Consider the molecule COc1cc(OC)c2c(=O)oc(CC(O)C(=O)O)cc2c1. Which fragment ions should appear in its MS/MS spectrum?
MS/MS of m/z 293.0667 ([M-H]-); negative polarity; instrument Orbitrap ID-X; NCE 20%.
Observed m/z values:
mz,intensity,formula
275.055,100,C14H11O6-
72.993,60,C2HO3-
187.076,43,C12H11O2-
231.066,27,C13H11O4-
157.066,19,
219.066,12,C12H11O4-
160.053,4,C10H8O2-
249.076,3,C13H13O5-
293.066,3,C14H13O7-
201.055,2,C12H9O3-
203.071,2,C12H11O3-
